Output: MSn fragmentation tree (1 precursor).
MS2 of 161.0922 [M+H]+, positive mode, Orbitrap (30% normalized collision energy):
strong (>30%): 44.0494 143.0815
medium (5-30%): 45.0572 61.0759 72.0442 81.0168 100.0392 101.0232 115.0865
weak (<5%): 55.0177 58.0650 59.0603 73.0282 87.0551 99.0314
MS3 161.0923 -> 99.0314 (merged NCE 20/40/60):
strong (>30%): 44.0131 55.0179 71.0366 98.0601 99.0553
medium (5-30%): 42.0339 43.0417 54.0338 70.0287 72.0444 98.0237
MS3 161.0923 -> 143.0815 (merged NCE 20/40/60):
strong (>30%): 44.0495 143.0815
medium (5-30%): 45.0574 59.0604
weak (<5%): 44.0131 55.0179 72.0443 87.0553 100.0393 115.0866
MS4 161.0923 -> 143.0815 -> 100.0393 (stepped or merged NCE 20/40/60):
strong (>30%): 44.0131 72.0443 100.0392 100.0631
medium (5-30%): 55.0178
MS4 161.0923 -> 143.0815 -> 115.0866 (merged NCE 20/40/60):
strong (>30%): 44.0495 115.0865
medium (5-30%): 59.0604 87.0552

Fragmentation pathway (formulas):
C6H13N2O3+ -(C2H8NO)-> C4H5NO2+
C6H13N2O3+ -(H2O)-> C6H11N2O2+ -(C2H5N)-> C4H6NO2+
C6H13N2O3+ -(H2O)-> C6H11N2O2+ -(CO)-> C5H11N2O+
Assigned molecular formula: C6H12N2O3. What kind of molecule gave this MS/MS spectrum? Lipids and lipid-like molecules > Fatty Acyls > Fatty acids and conjugates. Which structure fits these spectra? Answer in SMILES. CN(C)NC(=O)CCC(=O)O. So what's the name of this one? Daminozide.
